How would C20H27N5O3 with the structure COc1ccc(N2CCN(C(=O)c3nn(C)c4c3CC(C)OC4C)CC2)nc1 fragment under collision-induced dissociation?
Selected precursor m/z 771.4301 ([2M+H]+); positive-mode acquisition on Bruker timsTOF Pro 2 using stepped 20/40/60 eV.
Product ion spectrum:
mz,intensity,formula
386.218,999,C20H28N5O3+
193.096,184,C10H13N2O2+
193.100,159,
236.140,109,C12H18N3O2+
